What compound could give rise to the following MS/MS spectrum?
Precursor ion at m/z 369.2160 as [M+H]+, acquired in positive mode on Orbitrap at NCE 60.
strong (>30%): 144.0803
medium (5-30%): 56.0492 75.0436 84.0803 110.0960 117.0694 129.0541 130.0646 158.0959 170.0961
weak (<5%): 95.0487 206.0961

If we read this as [M+H]+, the neutral should be 369.2160 - 1.0073 = 368.2087 Da.
With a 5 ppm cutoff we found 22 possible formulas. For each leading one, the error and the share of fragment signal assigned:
C16H29N6O2P -0.6 ppm, 94%
C15H25FN8O2 +0.7 ppm, 94%
C22H28N2O3 -3.4 ppm, 100%
C18H24N8O +3.8 ppm, 91%
Record: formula C22H28N2O3; mass accuracy -3.4 ppm; RDBE 10; chosen by fragment support.
Fragment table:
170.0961 C12H12N+, loss of C10H17NO3
144.0803 C10H10N+, loss of C12H19NO3
129.0541 C6H9O3+, loss of C16H20N2
110.0960 C7H12N+, loss of C15H17NO3
84.0803 C5H10N+, loss of C17H19NO3; tetrahydropyridinium (piperidine type)
75.0436 C3H7O2+, loss of C19H22N2O
56.0492 C3H6N+, loss of C19H23NO3
Likely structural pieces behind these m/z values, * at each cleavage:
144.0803 *CCc1c(*)[nH]c2ccccc12
129.0541 *C(*)C(=COC)C(=O)OC
Top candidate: Hirsutine, C22H28N2O3, SMILES O=C(OC)C(=COC)C1CC2c3[nH]c4ccccc4c3CCN2CC1CC
Typical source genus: Uncaria
